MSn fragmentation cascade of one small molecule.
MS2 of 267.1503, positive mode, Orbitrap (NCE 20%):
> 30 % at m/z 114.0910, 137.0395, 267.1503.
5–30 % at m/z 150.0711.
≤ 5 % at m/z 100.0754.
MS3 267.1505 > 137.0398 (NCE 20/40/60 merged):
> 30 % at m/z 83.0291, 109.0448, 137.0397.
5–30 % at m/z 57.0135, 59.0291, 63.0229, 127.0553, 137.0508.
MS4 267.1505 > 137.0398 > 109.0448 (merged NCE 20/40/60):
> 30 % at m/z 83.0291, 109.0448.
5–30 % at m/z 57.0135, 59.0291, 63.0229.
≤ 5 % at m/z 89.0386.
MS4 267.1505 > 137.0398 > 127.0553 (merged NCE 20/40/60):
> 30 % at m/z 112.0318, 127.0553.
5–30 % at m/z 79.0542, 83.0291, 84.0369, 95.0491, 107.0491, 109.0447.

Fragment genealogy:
C14H20FN2O2+ -(C6H14N2O)-> C8H6FO+ -(CO)-> C7H6F+
{"adduct": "[M+H]+", "formula": "C14H19FN2O2", "smiles": "Cc1cc(C(=O)NCC2CN(C)CCO2)ccc1F"}
